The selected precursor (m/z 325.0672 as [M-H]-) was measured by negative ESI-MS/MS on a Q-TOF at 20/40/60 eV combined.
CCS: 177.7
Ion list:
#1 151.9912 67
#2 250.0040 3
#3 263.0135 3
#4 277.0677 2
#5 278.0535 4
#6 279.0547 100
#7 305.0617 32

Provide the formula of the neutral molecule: C14H13ClF2N4O. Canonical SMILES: O=C(c1cc(F)c(Cl)cc1F)N1CCCCC1c1nc[nH]n1.
